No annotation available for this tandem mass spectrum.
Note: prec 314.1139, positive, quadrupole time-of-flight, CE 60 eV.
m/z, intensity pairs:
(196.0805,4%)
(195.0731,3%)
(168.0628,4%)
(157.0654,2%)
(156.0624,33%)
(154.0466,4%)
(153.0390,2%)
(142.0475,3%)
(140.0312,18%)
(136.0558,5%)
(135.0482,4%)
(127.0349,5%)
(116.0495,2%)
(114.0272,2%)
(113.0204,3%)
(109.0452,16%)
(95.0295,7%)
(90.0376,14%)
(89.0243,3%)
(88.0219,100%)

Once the [M+H]+ adduct is accounted for, M = 314.1139 - 1.0073 = 313.1066 Da.
45 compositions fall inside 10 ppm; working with C14H17F2N3OS (+1.9 ppm; RDBE 7).
Fragment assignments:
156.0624 C8H8F2N+, loss of C6H10N2OS
140.0312 C7H4F2N+, loss of C7H14N2OS
109.0452 C7H6F+, loss of C7H12FN3OS; fluorobenzyl
90.0376 C3H8NS+, loss of C11H10F2N2O
88.0219 C3H6NS+, loss of C11H12F2N2O
Verdict: O=C(C1CSCN1)N1CCN(c2cc(F)ccc2F)CC1 (formula C14H17F2N3OS).
